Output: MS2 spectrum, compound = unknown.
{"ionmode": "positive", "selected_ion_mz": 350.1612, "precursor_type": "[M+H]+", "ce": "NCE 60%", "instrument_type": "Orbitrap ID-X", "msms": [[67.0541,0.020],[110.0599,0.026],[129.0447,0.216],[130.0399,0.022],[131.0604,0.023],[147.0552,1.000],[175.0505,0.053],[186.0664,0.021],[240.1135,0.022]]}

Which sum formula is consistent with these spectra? C19H19N5O2. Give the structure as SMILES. Cc1ccc(OC2CCCN(C(=O)c3cnc4ccccc4n3)C2)nn1.
